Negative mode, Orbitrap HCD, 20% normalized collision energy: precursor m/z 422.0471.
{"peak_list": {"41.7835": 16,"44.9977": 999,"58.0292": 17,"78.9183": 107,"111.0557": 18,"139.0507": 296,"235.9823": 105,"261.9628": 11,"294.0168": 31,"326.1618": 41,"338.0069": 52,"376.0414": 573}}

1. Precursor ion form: [M+HCOO]-
2. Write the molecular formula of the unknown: C15H16BrN5O2
3. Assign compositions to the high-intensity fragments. 376.0414 C15H15BrN5O2-, 235.9823 C9H7BrN3-, 139.0507 C6H7N2O2-, 78.9183 Br-
4. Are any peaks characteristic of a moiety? 78.9183 = bromide
5. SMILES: CN1CCC(NC(=O)Nc2cnn(-c3ccccc3Br)c2)C1=O
